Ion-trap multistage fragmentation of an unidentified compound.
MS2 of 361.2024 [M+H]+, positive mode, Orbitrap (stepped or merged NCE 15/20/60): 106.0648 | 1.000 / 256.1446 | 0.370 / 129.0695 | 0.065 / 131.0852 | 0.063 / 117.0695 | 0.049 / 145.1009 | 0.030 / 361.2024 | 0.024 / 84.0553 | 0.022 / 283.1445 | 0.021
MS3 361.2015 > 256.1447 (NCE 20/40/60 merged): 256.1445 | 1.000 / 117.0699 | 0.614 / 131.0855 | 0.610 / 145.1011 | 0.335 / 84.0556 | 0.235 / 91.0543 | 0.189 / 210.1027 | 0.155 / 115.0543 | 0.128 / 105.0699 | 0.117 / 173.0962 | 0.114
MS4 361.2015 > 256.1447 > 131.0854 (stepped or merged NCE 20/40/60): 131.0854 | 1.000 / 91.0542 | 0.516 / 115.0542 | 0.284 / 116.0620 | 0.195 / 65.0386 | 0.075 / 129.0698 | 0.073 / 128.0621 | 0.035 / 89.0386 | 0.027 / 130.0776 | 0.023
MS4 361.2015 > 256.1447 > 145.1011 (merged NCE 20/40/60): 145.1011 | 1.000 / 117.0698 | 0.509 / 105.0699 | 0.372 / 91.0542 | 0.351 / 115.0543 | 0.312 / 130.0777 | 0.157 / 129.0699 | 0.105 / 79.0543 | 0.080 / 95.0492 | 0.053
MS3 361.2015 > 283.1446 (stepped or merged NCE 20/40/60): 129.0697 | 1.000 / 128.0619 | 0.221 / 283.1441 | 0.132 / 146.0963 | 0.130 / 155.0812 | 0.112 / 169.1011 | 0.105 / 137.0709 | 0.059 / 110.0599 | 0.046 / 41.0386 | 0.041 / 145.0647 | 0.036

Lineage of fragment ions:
C22H25N4O+ -(C7H7N)-> C15H18N3O+ -(C5H7N3O)-> C10H11+
C22H25N4O+ -(C7H7N)-> C15H18N3O+ -(C4H5N3O)-> C11H13+
formula: C22H24N4O
smiles: Cc1ccccc1C1(C(=O)Nc2ccn(CCc3ccncc3)n2)CCC1
